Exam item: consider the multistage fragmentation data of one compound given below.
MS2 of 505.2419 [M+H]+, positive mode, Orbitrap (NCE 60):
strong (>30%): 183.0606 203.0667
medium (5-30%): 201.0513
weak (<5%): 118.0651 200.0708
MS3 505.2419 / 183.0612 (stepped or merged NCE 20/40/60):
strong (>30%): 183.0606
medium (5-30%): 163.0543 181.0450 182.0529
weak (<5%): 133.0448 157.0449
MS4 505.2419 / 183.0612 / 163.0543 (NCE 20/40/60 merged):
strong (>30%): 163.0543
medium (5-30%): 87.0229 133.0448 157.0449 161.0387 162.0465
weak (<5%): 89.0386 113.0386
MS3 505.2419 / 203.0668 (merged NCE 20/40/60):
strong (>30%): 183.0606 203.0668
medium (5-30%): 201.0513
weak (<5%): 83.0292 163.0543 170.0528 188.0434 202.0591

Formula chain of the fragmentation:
C29H31F2N4O2+, minus C16H22N4O2 gives C13H9F2+
{"formula": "C29H30F2N4O2", "class": "Diphenylmethanes", "name": "1G244", "smiles": "NC(CC(=O)N1CCN(C(c2ccc(F)cc2)c2ccc(F)cc2)CC1)C(=O)N1Cc2ccccc2C1"}
